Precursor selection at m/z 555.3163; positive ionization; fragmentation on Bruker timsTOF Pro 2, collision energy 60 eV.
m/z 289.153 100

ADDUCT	[2M+Na]+
FORMULA	C14H22N2O3
PRECURSOR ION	C28H44N4NaO6+
